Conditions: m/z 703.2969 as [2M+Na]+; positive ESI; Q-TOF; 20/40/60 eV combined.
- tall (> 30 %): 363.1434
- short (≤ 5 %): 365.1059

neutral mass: 340.1535
formula: C18H20N4O3
